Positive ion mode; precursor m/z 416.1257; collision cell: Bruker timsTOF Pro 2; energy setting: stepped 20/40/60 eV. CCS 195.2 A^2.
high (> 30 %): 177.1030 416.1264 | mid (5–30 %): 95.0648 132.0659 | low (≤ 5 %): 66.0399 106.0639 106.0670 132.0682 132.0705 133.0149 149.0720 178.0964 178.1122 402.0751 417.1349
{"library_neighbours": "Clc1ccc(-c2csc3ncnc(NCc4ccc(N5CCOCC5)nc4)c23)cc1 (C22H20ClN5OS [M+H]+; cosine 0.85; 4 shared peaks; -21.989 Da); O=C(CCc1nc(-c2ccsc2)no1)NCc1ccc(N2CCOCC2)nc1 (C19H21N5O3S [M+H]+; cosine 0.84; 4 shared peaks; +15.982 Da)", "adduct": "[M+Na]+", "candidate_formulas": "C18H23N3O5S (+1.6 ppm), C18H23F4NO2S (-5.3 ppm), C20H24ClNO5 (+5.5 ppm), C17H22F3NO6 (-8.8 ppm); 129 CHNOPSFCl formulas within 10 ppm", "formula": "C18H23N3O5S", "fragments": "177.1030 C10H13N2O+; 149.0720 C8H9N2O+; 132.0682 C8H8N2+", "smiles": "c1c(S(=O)(=O)NCc2ccc(N3CCOCC3)nc2)ccc(OC)c1OC"}
